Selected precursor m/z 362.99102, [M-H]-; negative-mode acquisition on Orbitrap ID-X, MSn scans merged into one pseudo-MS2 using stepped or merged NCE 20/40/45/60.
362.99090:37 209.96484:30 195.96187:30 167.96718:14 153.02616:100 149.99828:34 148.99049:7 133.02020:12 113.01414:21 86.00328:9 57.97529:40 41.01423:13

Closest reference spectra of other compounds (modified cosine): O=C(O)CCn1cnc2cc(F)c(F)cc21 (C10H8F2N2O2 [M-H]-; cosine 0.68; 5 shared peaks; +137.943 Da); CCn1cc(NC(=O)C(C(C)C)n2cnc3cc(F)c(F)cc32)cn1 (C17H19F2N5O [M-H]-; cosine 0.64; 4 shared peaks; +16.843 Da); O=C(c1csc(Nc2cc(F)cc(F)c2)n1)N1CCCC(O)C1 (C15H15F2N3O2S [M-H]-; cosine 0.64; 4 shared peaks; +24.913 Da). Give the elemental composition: C15H7ClF2N4OS. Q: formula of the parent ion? C15H6ClF2N4OS-. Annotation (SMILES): O=c1c2ccc(Cl)cc2nc2sc(Nc3cc(F)ccc3F)nn12.
